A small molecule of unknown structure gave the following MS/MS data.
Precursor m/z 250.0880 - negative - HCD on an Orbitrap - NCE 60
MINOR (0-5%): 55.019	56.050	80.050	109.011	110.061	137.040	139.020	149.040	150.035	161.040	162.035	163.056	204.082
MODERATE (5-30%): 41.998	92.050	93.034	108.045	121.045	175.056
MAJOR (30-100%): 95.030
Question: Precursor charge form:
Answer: [M-H]-
Question: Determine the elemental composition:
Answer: C13H14FNO3
Question: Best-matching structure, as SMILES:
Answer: O=C(O)C1CCN(C(=O)c2ccc(F)cc2)CC1
